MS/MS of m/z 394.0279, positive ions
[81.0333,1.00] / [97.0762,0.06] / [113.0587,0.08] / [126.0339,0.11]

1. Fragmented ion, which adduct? [M+Na]+
2. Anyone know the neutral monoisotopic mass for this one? 371.0394
3. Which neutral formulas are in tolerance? C16H15ClFNO4S (-2.0 ppm), C9H14F5N3O3S2 (-2.7 ppm), C12H10F5N3O3S (+6.4 ppm); 158 CHNOPSFCl formulas within 10 ppm
4. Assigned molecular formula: C16H15ClFNO4S
5. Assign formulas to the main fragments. 81.0333 C5H5O+
6. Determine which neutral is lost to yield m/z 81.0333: C11H10ClFNNaO3S
7. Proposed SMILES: O=C(c1c(F)cccc1Cl)N(Cc1ccco1)C1CCS(=O)(=O)C1
8. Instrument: Bruker timsTOF Pro 2
9. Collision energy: 60 eV
10. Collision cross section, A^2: 184.2
